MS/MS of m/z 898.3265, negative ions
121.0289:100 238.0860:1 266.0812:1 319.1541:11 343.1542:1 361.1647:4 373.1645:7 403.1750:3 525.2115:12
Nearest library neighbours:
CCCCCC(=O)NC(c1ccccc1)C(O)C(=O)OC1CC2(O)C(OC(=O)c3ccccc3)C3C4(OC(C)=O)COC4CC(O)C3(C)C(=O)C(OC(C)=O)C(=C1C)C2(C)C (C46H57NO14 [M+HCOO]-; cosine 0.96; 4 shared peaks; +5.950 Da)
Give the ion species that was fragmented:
[M+HCOO]-
Formula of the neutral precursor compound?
C47H51NO14
What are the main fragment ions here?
525.2115 C29H33O9-; 319.1541 C18H23O5-; 121.0289 C7H5O2-
Molecule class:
Lipids and lipid-like molecules > Prenol lipids > Diterpenoids
Give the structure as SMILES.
CC(=O)OC1C(=O)C2(C)C(O)CC3OCC3(OC(C)=O)C2C(OC(=O)c2ccccc2)C2(O)CC(OC(=O)C(O)C(NC(=O)c3ccccc3)c3ccccc3)C(C)=C1C2(C)C
Which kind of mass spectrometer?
Orbitrap ID-X
Energy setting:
NCE 20%
